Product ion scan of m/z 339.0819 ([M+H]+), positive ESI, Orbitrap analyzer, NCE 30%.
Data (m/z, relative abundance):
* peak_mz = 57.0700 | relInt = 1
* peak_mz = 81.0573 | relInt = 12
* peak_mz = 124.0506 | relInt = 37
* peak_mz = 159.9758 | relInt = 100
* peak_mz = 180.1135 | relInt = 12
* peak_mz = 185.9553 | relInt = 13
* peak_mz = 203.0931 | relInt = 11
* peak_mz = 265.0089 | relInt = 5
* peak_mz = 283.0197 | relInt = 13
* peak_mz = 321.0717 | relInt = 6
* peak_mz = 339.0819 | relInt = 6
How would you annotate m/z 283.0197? C10H12BrN4O+. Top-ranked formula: C14H19BrN4O. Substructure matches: amide; pyrazole; aryl bromide. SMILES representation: CCC(C)n1nc(NC(=O)c2cc(Br)cn2C)cc1C.
